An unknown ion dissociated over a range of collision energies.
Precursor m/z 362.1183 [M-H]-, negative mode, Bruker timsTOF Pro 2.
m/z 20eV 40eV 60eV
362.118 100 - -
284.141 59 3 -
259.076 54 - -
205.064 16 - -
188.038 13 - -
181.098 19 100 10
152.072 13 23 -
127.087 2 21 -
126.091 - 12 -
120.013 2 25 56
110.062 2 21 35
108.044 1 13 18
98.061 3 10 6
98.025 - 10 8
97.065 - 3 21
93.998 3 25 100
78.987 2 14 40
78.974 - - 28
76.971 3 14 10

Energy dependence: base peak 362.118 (C17H20N3O4S-) at low CE -> 93.998 (CH4NO2S-) at high CE.
1. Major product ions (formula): 284.141 C16H18N3O2-; 205.064 C7H13N2O3S-; 188.038 C7H10NO3S-; 181.098 C9H13N2O2-; 127.087 C6H11N2O-; 126.091 C7H12NO-; 120.013 C3H6NO2S-; 110.062 C6H8NO-
2. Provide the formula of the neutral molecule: C17H21N3O4S
3. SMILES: c1cccc(-c2cc(CNC(=O)C3CCCN(S(C)(=O)=O)C3)on2)c1
